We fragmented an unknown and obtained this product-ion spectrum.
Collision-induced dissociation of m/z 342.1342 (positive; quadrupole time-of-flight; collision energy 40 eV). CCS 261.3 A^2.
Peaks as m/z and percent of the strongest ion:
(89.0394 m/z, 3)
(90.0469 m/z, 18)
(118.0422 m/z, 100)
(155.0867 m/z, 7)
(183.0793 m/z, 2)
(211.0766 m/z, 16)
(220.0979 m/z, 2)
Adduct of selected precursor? [M+H]+
Which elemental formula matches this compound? C19H19NO5
Q: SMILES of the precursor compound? O=C(O)C1CN(C(=O)c2ccc(COc3ccccc3)cc2)CCO1
